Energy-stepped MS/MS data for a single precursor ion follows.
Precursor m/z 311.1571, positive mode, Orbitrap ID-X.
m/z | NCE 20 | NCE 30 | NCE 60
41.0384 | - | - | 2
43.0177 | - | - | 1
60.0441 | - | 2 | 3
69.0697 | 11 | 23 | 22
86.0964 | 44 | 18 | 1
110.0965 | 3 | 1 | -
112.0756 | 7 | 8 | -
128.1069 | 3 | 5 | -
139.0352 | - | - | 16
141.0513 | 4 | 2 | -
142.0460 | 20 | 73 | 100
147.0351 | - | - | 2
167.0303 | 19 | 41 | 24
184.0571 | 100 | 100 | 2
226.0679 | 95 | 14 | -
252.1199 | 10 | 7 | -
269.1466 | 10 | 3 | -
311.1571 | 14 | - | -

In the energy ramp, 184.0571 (C9H8F2NO+) starts as the base peak and 142.0460 (C7H6F2N+) ends as it.
Adduct	[M+H]+
Fragments	269.1466 C14H19F2N2O+, 226.0679 C11H10F2NO2+, 184.0571 C9H8F2NO+, 167.0303 C9H5F2O+, 142.0460 C7H6F2N+, 139.0352 C8H5F2+, 86.0964 C5H12N+, 69.0697 C5H9+
Formula	C16H20F2N2O2
Smiles	CC(=O)NC(CC(=O)NC1CCCC1)c1c(F)cccc1F
